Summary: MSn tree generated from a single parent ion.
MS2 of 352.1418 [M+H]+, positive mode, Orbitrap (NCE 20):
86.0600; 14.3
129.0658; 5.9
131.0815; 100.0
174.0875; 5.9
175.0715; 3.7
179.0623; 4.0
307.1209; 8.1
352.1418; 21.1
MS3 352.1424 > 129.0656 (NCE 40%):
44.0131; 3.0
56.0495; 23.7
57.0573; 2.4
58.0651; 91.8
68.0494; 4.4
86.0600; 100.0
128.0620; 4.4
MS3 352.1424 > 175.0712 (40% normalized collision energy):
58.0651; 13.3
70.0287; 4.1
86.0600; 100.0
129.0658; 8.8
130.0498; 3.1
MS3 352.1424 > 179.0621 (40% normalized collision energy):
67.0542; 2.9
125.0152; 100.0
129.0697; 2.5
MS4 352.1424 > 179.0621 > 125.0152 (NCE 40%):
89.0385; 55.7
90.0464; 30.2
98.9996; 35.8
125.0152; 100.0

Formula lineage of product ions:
C17H23ClN3O3+ -(C12H14ClNO)-> C5H9N2O2+
C17H23ClN3O3+ -(C6H11N3O3)-> C11H12Cl+ -(C4H6)-> C7H6Cl+
Proposed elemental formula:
C17H22ClN3O3
In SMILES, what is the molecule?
NC(=O)C1CN(C(=O)NCC2(c3ccc(Cl)cc3)CCC2)CCO1
